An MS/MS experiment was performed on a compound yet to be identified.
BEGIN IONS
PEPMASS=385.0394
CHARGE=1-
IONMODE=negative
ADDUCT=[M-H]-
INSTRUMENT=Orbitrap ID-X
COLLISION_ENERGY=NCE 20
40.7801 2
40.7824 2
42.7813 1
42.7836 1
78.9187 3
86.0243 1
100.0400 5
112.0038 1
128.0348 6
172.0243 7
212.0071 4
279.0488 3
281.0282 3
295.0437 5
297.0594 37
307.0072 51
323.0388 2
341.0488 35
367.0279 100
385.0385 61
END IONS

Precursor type [M-H]-; M(neutral) = 385.0394 + 1.0073 = 386.0467 Da.
The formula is C15H19BrN2O5 (-2.7 ppm, RDBE 7).
Product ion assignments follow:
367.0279 C15H16BrN2O4-, loss of water (H2O)
341.0488 C14H18BrN2O3-, loss of carbon dioxide (CO2)
307.0072 C13H12BrN2O2-, loss of C2H6O3
297.0594 C13H18BrN2O-, loss of C2O4
295.0437 C13H16BrN2O-, loss of C2H2O4
212.0071 C9H11BrN-, loss of C6H7NO5
172.0243 C6H6NO5-, loss of C9H12BrN
128.0348 C5H6NO3-, loss of C10H12BrNO2
100.0400 C4H6NO2-, loss of C11H12BrNO3
Fragment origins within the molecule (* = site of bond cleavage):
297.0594 *CN(C*)CC(=O)Nc1c(C)cc(C)c(Br)c1C
295.0437 *CN(C*)CC(=O)Nc1c(C)cc(C)c(Br)c1C
212.0071 *Nc1c(C)cc(C)c(Br)c1C
172.0243 *C(=O)CN(CC(=O)O)CC(=O)O
Identification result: Mebrofenin (C15H19BrN2O5) with SMILES Cc1cc(C)c(NC(=O)CN(CC(=O)O)CC(=O)O)c(C)c1Br.
